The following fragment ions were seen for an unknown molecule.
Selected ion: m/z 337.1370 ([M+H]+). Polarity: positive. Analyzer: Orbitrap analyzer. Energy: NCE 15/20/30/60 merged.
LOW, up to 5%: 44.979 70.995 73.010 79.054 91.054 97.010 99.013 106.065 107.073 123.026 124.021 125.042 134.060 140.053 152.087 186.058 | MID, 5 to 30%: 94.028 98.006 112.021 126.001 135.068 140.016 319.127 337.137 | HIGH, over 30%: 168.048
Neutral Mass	336.1308
Precursor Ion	C17H22FN2O2S+
Fragments	319.127 C17H20FN2OS+, 168.048 C8H10NOS+, 135.068 C8H9NO+, 126.001 C5H4NOS+, 98.006 C4H4NS+
Neutral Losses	H2O (water) to 319.127
Formula	C17H21FN2O2S
Rdbe	8
Groups	alcohol; secondary amine; benzene ring; thiazole; aryl fluoride
Smiles	CC(O)(CNCc1cnc(C2CCCO2)s1)c1ccc(F)cc1
